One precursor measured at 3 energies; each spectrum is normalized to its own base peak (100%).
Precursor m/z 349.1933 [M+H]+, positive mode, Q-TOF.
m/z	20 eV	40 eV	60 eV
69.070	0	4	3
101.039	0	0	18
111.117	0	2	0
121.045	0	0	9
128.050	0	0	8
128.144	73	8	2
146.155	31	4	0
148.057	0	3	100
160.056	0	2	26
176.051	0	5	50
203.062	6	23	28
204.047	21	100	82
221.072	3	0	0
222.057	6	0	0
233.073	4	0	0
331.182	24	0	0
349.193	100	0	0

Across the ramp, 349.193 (C19H26FN2O3+) is the base peak at the low end and 148.057 (C9H7FN+) at the high end.
- Label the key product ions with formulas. 331.182 C19H24FN2O2+; 204.047 C11H7FNO2+; 203.062 C11H8FN2O+; 176.051 C10H7FNO+; 160.056 C10H7FN+; 148.057 C9H7FN+; 146.155 C8H20NO+; 128.144 C8H18N+
- Molecular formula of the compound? C19H25FN2O3
- Elucidated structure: Cc1cc(F)cc2c(=O)c(C(=O)NCC(CCO)CC(C)C)c[nH]c12
- So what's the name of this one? 6-fluoro-N-[4-hydroxy-2-(2-methylpropyl)butyl]-8-methyl-4-oxo-1,4-dihydroquinoline-3-carboxamide
